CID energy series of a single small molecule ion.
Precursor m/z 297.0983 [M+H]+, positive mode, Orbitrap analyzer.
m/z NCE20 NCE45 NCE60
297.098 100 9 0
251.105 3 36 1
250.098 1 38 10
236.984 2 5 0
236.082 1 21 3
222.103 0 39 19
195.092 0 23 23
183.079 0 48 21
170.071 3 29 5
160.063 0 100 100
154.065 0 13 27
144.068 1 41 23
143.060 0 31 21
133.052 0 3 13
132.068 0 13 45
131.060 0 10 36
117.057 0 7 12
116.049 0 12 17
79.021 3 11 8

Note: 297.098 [C15H13N4O3+] is the top peak at low CE, replaced by 160.063 [C9H8N2O+] once the energy is high.
Major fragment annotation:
251.105 C15H13N3O+, 250.098 C15H12N3O+, 236.082 C14H10N3O+, 222.103 C14H12N3+, 160.063 C9H8N2O+, 154.065 C11H8N+, 144.068 C9H8N2+, 143.060 C9H7N2+
What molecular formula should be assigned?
C15H12N4O3
Candidate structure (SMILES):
c1ccn(-c2ccc(Oc3ncc([N+](=O)[O-])cc3C)cc2)n1
